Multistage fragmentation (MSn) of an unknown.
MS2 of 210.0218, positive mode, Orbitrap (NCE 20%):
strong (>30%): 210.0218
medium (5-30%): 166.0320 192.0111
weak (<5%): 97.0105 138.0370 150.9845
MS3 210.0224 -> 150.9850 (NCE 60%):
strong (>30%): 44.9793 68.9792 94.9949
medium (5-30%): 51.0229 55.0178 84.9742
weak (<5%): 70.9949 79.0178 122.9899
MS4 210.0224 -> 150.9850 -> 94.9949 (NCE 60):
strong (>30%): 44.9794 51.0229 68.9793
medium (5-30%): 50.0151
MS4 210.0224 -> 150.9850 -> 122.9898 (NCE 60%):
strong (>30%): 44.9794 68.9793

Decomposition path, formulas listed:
C9H8NO3S+ -(C2H5NO)-> C7H3O2S+ -(C2O2)-> C5H3S+
C9H8NO3S+ -(C2H5NO)-> C7H3O2S+ -(CO)-> C6H3OS+
State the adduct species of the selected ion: [M+H]+. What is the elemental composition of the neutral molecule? C9H7NO3S. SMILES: Cc1nc(-c2cc(C(=O)O)co2)cs1.
